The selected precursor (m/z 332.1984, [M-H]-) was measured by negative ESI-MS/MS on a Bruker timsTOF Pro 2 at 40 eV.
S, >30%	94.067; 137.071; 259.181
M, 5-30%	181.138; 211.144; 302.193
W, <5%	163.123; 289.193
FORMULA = C18H27N3O3
SMILES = Cc1cc(C)c(C(=O)N2CCC(CC3OCCC3C(N)=O)CC2)[nH]1
